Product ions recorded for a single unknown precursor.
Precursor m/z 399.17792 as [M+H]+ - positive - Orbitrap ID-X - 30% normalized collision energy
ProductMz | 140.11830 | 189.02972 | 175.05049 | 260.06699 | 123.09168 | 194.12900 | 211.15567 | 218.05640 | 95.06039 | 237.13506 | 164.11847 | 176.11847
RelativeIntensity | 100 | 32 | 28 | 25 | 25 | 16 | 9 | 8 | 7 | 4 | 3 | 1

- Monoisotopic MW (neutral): 398.1703
- Precursor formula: C19H23N6O4+
- Can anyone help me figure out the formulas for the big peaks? 260.06699 C12H10N3O4+; 189.02972 C9H5N2O3+; 175.05049 C9H7N2O2+; 140.11830 C7H14N3+; 123.09168 C7H11N2+
- Which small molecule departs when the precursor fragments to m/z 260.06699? C7H13N3
- Neutral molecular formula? C19H22N6O4
- Molecular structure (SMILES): Cc1[nH]ncc1CCCNC(=O)CCNC(=O)c1cc2cccc([N+](=O)[O-])c2[nH]1
